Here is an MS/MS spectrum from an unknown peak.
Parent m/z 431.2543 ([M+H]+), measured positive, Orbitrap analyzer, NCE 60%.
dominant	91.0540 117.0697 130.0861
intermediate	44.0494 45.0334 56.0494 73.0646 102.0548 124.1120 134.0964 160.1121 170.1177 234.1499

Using [M+H]+, the arithmetic 431.2543 - 1.0073 gives 430.2470 Da for M.
43 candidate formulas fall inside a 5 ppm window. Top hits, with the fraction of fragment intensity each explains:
C24H34N2O5 +0.6 ppm, 100%
C17H34N8O3S -1.0 ppm, 100%
C21H35FN2O6 -2.1 ppm, 100%
C19H35ClN6O3 +2.6 ppm, 100%
C18H35N6O4P +3.0 ppm, 100%
Parsimony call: C24H34N2O5 (+0.6 ppm, RDBE 9) beats C17H34N8O3S, which covers the fragments equally but needs more heteroatom kinds.
Can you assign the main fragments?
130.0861 C6H12NO2+, loss of C18H23NO3
117.0697 C9H9+, loss of C15H26N2O5
102.0548 C4H8NO2+, loss of C20H27NO3
91.0540 C7H7+, loss of C17H28N2O5; benzyl/tropylium
56.0494 C3H6N+, loss of C21H29NO5
Bond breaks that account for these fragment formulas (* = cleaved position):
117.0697 *C(*)CCc1ccccc1
102.0548 *NC(*)C(=O)OCC
91.0540 *Cc1ccccc1
Final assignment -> trandolapril, C24H34N2O5, CCOC(=O)C(CCc1ccccc1)NC(C)C(=O)N1C(C(=O)O)CC2CCCCC21
Stereochemistry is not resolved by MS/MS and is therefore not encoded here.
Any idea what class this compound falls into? Organic acids and derivatives > Carboxylic acids and derivatives > Amino acids, peptides, and analogues
